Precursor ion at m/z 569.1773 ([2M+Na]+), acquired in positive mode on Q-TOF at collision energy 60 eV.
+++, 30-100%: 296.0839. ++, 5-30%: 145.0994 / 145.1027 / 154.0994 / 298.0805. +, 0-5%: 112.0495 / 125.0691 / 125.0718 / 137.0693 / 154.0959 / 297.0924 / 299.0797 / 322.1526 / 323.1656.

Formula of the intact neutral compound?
C14H15N3OS
Which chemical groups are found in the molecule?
amide, thioether, benzene ring, pyrazole
What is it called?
2-(1H-pyrazol-1-yl)-1-(2,3,4,5-tetrahydro-1,5-benzothiazepin-5-yl)ethan-1-one
Identify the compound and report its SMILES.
O=C(Cn1cccn1)N1CCCSc2ccccc21
